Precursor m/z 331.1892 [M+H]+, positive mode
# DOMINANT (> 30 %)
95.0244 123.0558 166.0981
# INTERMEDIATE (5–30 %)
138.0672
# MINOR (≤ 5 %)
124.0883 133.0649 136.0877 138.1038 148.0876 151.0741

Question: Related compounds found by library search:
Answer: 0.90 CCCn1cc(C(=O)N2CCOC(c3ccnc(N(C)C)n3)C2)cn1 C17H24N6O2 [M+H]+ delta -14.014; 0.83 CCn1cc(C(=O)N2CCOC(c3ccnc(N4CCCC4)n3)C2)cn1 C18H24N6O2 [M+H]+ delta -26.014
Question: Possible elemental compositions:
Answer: C13H23FN6O3 (+1.1 ppm), C18H28F2OS (-2.9 ppm), C16H22N6O2 (+4.5 ppm), C15H26N2O6 (+8.6 ppm), C13H28F2N2O3S (+9.2 ppm); 33 CHNOPSFCl formulas within 10 ppm
Question: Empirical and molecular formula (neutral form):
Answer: C16H22N6O2
Question: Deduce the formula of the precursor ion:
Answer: C16H23N6O2+
Question: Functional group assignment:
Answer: amide, morpholine, pyrazole, pyrimidine
Question: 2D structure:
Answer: C(=O)(c1cnn(CC)c1)N1CCOC(c2ccnc(N(C)C)n2)C1
Question: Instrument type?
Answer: Bruker timsTOF Pro 2
Question: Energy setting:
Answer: 40 eV
Question: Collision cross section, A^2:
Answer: 183.6
